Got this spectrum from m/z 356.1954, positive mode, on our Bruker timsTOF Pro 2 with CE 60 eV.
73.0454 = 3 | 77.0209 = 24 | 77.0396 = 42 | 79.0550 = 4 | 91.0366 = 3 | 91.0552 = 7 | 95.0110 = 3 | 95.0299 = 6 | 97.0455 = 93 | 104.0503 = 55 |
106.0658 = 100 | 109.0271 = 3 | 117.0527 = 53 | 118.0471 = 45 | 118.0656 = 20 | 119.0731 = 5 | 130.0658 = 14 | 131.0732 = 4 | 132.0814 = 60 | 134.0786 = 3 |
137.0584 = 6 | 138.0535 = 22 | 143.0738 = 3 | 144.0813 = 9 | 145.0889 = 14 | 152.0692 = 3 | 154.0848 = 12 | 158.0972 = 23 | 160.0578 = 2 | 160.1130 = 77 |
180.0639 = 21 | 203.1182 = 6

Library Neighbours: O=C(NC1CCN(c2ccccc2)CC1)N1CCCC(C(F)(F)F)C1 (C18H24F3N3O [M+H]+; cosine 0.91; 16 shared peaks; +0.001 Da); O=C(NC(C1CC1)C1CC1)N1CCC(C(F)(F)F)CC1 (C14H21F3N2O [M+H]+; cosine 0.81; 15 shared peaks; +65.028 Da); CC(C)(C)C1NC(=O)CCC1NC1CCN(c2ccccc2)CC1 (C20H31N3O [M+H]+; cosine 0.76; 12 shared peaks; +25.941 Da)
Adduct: [M+H]+
Formula: C18H24F3N3O
Fragments: 180.0639 C7H9F3NO+, 138.0535 C5H7F3N+, 118.0471 C5H6F2N+, 117.0527 C6H7F2+, 77.0209 C3H3F2+
Groups: aniline nitrogen; urea; benzene ring; piperidine; trifluoromethyl
Smiles: O=C(NC1CCN(c2ccccc2)CC1)N1CCC(C(F)(F)F)CC1
